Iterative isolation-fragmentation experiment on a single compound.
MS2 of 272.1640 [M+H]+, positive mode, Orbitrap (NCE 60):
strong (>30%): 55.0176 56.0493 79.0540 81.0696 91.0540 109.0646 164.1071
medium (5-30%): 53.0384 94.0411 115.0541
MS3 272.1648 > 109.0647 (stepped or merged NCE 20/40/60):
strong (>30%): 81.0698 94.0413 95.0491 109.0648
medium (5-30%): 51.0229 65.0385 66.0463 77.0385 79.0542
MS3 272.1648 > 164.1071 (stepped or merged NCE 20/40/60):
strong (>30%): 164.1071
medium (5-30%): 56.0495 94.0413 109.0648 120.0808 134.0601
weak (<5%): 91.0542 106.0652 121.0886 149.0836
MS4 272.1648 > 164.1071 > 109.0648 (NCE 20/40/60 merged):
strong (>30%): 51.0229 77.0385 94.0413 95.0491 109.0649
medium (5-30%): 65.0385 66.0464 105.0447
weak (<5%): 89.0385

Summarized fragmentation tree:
C17H22NO2+ -(C10H13NO)-> C7H9O+
C17H22NO2+ -(C7H8O)-> C10H14NO+ -(C3H5N)-> C7H9O+
Question: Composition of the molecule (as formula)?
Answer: C17H21NO2
Question: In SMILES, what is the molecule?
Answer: COc1ccc(C2(NC(=O)C3CC3C3CC3)CC2)cc1
